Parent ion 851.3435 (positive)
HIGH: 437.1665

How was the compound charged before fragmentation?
[2M+Na]+
Calculate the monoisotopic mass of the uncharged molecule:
414.1766
From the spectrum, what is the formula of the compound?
C20H25F3N2O4
Instrument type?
Bruker timsTOF Pro 2
Collision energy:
60 eV
Collision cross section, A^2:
278.7
